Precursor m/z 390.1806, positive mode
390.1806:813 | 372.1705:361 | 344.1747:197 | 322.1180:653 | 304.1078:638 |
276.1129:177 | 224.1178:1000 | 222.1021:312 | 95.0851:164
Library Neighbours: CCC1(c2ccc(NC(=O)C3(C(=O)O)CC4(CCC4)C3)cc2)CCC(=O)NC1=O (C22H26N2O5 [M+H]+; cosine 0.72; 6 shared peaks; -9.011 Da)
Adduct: [M+H]+
Candidate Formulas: C23H23N3O3 (-1.6 ppm), C16H28F4NO3P (-2.5 ppm), C16H23N9OS (-3.4 ppm); 46 CHNOPSFCl formulas within 5 ppm
Formula: C23H23N3O3
Fragments: 372.1705 C23H22N3O2+, 344.1747 C22H22N3O+, 322.1180 C18H16N3O3+, 304.1078 C18H14N3O2+, 276.1129 C17H14N3O+, 224.1178 C14H14N3+, 222.1021 C14H12N3+, 95.0851 C7H11+
Rdbe: 14
Groups: carboxylic acid; amide; benzene ring; pyridine; imidazole
Smiles: CC1=CCC(C(=O)O)C(C(=O)Nc2ccc(-c3cn4cccc(C)c4n3)cc2)C1
Instrument: Orbitrap ID-X
Collision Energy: NCE 45%
